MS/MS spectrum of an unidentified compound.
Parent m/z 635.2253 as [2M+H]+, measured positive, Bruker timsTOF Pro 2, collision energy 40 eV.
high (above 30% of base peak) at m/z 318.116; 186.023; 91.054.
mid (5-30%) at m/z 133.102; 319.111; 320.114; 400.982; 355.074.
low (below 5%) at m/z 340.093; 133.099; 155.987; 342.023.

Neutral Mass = 317.1086
Precursor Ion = C34H39N2O6S2+
Diagnostic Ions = 91.054 = benzyl/tropylium
Formula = C17H19NO3S
Groups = carboxylic acid; amide; benzene ring; thiophene
Smiles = CCC(Cc1ccccc1)N(C)C(=O)c1ccc(C(=O)O)s1
